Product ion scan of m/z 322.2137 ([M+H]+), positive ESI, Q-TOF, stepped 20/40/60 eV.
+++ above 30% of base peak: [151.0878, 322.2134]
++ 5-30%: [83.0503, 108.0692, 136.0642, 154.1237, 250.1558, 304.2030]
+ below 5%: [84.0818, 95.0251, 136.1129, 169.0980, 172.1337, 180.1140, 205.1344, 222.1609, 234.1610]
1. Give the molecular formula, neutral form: C17H27N3O3
2. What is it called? 9-(3-tert-butyl-1H-pyrazole-5-carbonyl)-7,7-dimethyl-2,6-dioxa-9-azaspiro[4.5]decane
3. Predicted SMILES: CC1(C)CN(C(=O)c2cc(C(C)(C)C)n[nH]2)CC2(CCOC2)O1
